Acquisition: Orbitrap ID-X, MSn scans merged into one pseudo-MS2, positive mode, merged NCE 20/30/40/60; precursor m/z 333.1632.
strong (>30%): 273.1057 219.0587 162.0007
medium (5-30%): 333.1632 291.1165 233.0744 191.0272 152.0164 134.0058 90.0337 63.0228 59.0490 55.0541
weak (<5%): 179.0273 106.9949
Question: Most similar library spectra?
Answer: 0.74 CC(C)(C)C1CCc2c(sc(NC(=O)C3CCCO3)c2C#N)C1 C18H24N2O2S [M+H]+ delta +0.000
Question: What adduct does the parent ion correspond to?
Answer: [M+H]+
Question: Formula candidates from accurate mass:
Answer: C18H24N2O2S (+0.2 ppm), C10H20N8O5 (+0.8 ppm), C15H25FN2O3S (-3.2 ppm); 28 CHNOPSFCl formulas within 5 ppm
Question: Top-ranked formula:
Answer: C18H24N2O2S
Question: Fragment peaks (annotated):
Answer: 273.1057 C15H17N2OS+, 219.0587 C11H11N2OS+, 162.0007 C8H4NOS+
Question: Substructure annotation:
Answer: thioether, benzene ring, pyrimidine
Question: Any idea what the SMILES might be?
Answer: CC(C)OCCCn1c(SCC2CC2)nc2ccccc2c1=O
